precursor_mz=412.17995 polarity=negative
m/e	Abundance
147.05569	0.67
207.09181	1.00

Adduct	[M+Cl]-
Neutral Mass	377.2103
Formula	C23H27N3O2
Precursor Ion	C23H27ClN3O2-
Fragments	207.09181 C14H11N2-
Smiles	O=C(NC1CCCCCC1CO)C(c1ccccc1)n1cnc2ccccc21
Instrument	Orbitrap ID-X
Collision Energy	60% (normalized)
